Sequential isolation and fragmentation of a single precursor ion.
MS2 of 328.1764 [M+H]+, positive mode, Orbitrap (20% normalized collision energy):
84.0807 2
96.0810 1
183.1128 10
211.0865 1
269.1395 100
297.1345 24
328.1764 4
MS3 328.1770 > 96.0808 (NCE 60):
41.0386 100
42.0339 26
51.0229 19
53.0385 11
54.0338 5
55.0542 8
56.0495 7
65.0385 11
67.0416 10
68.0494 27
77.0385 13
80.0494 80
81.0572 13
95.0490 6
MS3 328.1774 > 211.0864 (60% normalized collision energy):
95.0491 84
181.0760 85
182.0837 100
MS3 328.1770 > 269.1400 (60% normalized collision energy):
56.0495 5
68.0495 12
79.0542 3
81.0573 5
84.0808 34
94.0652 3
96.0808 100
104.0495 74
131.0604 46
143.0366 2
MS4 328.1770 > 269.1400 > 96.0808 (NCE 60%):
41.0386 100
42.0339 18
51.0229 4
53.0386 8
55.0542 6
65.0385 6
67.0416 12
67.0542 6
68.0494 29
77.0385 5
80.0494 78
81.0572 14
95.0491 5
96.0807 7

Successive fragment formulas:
C17H22N5O2+ -(C11H12N4O2)-> C6H10N+
C17H22N5O2+ -(C2H5NO)-> C15H17N4O+ -(C9H7N3O)-> C6H10N+
- Suggest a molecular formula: C17H21N5O2
- Elucidated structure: CNC(=O)C1CCCCN1C(=O)Cn1cnc(-c2ccccc2)n1
